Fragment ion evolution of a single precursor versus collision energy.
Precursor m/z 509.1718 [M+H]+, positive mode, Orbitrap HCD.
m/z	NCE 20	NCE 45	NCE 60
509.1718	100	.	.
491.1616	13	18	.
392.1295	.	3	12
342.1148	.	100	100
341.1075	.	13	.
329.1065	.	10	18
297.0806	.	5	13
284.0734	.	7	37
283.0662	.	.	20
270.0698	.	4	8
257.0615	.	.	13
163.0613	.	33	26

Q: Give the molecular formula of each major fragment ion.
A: 491.1616 C23H23N8O3S+; 392.1295 C19H18N7OS+; 341.1075 C17H17N4O2S+; 329.1065 C16H17N4O2S+; 297.0806 C15H13N4OS+; 283.0662 C14H11N4OS+; 163.0613 C7H7N4O+
Q: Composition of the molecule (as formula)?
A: C23H24N8O4S
Q: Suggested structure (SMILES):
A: COc1ccc(-c2nc(N3CCOCC3)c3sc(CN(C)c4ncc(C(=O)NO)cn4)cc3n2)cn1
